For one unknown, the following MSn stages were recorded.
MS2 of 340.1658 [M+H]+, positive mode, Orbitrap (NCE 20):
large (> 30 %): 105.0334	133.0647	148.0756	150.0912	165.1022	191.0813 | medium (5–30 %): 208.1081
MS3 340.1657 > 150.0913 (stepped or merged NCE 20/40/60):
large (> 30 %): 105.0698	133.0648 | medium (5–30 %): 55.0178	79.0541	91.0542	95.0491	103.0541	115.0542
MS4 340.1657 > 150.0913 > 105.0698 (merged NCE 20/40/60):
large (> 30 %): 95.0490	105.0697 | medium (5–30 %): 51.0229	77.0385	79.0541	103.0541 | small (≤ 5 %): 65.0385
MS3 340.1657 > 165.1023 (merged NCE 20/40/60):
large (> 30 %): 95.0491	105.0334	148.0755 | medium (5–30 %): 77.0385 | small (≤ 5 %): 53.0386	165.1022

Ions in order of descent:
C19H22N3O3+ -(C10H10N2O2)-> C9H12NO+ -(CH3NO)-> C8H9+
C19H22N3O3+ -(C10H9NO2)-> C9H13N2O+
{"formula": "C19H21N3O3", "smiles": "c1ccccc1C(=O)NCCNC(=O)NC1c2ccccc2CC1O"}
